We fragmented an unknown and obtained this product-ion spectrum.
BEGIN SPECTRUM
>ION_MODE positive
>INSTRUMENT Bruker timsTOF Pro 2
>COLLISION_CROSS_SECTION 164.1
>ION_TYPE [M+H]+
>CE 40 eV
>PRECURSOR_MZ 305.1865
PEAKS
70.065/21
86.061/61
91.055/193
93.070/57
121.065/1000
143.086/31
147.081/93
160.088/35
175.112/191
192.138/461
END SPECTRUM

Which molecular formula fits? C17H24N2O3
Annotation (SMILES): COc1ccccc1CC1CCCN1C(=O)C(C)NC(C)=O
